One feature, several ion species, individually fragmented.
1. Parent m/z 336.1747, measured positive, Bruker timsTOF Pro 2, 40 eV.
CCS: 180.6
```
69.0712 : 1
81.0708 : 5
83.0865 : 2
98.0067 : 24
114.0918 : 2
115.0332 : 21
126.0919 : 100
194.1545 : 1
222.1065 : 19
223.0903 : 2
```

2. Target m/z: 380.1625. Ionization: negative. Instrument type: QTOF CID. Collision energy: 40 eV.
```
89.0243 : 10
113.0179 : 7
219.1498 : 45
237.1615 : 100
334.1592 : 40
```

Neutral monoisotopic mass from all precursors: 335.1674 from 336.1747 as [M+H]+, 335.1643 from 380.1625 as [M+HCOO]-.
Formula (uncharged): C17H25N3O2S
Assign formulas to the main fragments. from the [M+HCOO]- precursor, 334.1592 C17H24N3O2S-, 237.1615 C13H21N2O2-, 219.1498 C13H19N2O-, 113.0179 C4H5N2S-
Annotated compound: 4-cyclopentaneamido-N-[(1,3-thiazol-4-yl)methyl]cyclohexane-1-carboxamide
Any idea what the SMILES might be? O=C(NCc1cscn1)C1CCC(NC(=O)C2CCCC2)CC1
